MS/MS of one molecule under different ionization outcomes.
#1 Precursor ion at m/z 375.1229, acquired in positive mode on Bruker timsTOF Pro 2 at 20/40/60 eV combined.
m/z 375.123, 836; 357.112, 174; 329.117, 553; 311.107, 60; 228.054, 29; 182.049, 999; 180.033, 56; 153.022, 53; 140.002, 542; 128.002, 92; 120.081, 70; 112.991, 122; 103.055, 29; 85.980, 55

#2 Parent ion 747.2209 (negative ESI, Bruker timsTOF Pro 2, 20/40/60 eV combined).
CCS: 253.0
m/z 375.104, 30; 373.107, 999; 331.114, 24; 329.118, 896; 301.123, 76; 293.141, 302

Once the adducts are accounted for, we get 374.1156 from 375.1229 as [M+H]+; 374.1141 from 747.2209 as [2M-H]-.
Formula: C18H19ClN4O3
Fragments: from the [M+H]+ precursor, 357.112 C18H18ClN4O2+; 329.117 C17H18ClN4O+; 182.049 C8H9ClN3+; 140.002 C5H3ClN3+; 112.991 C4H2ClN2+
Smiles: CC(C(=O)O)c1cccc(NC(=O)c2nc(N3CCCC3)ncc2Cl)c1
